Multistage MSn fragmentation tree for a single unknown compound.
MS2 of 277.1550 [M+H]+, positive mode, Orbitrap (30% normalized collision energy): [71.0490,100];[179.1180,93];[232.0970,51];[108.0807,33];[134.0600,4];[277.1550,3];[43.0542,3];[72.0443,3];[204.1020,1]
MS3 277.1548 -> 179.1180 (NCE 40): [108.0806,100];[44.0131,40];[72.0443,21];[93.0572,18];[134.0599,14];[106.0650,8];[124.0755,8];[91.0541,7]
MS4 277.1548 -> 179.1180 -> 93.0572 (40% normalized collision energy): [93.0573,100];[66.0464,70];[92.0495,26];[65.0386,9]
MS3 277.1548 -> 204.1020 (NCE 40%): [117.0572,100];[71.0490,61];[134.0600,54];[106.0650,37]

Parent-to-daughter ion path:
C15H21N2O3+ -(C5H6O2)-> C10H15N2O+
C15H21N2O3+ -(C3H7NO)-> C12H14NO2+
Q: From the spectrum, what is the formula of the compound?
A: C15H20N2O3
Q: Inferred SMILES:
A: CCNC(=O)c1ccc(C)c(NC(=O)C2CCCO2)c1
